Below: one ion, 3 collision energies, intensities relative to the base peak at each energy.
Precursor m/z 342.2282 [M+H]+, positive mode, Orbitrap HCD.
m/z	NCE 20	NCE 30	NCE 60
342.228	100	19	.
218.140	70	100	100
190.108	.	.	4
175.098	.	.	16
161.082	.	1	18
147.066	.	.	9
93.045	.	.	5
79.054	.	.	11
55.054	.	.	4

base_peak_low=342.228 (C19H28N5O+); base_peak_high=218.140 (C11H16N5+)
1. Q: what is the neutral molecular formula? C19H27N5O
2. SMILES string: C(=O)(CCC1CCCC1)N1CCCN(c2nnc3ccccn23)CC1
3. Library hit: 3-CYCLOPENTYL-1-(4-{[1,2,4]TRIAZOLO[4,3-A]PYRIDIN-3-YL}-1,4-DIAZEPAN-1-YL)PROPAN-1-ONE
